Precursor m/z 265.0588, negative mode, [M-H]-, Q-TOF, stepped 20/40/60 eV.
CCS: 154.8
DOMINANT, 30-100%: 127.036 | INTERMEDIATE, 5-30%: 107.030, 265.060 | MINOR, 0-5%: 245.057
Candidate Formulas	C13H9F3N2O (-2.3 ppm), C8H15FN4OS2 (-4.0 ppm), C15H13ClF2 (-4.9 ppm), C10H18O4S2 (+5.4 ppm), C12H14ClF3O (-9.2 ppm); 33 CHNOPSFCl formulas within 10 ppm
Formula	C13H9F3N2O
Precursor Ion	C13H8F3N2O-
Groups	amide, benzene ring, pyridine, aryl fluoride
Smiles	O=C(Cc1cc(F)ccc1F)Nc1ccncc1F
